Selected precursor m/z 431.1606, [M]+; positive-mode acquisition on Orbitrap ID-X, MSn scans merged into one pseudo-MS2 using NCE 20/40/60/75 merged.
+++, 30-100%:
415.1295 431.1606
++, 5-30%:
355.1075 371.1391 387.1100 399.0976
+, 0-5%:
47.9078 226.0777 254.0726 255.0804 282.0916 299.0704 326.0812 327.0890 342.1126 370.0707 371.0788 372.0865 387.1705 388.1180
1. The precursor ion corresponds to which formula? C25H23N2O5+
2. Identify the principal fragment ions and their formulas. 415.1295 C24H19N2O5+; 387.1100 C23H17NO5+; 371.1391 C23H19N2O3+
3. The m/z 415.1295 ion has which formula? C24H19N2O5+
4. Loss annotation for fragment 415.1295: CH4
5. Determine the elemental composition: C25H23N2O5+
6. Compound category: Benzopyrans / 1-benzopyrans
7. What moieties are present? carboxylic acid; aniline nitrogen; benzene ring
8. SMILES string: CN(C)c1ccc2c(-c3ccc(C(=O)O)cc3C(=O)O)c3ccc(=[N+](C)C)cc-3oc2c1
9. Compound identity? 5-carboxy methylrhodamine
